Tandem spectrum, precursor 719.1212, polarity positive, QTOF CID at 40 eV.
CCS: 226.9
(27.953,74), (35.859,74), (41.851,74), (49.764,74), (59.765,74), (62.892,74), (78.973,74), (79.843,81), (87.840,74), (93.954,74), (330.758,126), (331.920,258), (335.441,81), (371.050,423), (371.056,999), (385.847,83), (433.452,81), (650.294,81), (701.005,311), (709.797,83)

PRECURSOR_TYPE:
[2M+Na]+
Best-fit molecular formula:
C13H12F4N4OS
How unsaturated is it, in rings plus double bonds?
8
Inferred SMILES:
O=C(CCSc1nncn1CC(F)(F)F)Nc1cccc(F)c1
